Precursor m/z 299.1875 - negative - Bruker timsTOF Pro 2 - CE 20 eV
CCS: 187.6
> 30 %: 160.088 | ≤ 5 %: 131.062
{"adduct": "[M-H]-", "candidate_formulas": "C17H32S2 (+0.8 ppm), C17H24N4O (-0.8 ppm), C10H21FN10 (+4.4 ppm), C15H29N2O2P (-6.3 ppm), C17H29FOS (+8.2 ppm); 12 CHNOPSFCl formulas within 10 ppm", "formula": "C17H24N4O", "rdbe": "8", "smiles": "CC1CCCCC1NC(=O)NCCc1nc2ccccc2[nH]1"}
